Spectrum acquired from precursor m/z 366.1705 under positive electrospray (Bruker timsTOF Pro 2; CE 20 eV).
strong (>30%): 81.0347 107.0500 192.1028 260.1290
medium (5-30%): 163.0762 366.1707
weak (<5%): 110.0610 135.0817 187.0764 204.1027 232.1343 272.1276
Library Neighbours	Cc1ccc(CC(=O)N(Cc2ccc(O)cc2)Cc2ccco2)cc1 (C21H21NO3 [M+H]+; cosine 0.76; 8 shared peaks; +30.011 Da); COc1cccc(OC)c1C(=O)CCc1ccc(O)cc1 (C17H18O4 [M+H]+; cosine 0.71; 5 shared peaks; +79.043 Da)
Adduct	[M+H]+
Candidate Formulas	C22H23NO4 (+1.4 ppm), C13H28N5O3PS (-5.0 ppm), C12H25Cl2N9 (+6.1 ppm), C18H19N7O2 (+8.8 ppm), C12H26F3N3O4S (+9.9 ppm); 63 CHNOPSFCl formulas within 10 ppm
Formula	C22H23NO4
Fragments	260.1290 C15H18NO3+, 192.1028 C11H14NO2+, 163.0762 C10H11O2+, 107.0500 C7H7O+, 81.0347 C5H5O+
Smiles	Cc1ccc(C)c(OCC(=O)N(Cc2ccc(O)cc2)Cc2ccco2)c1
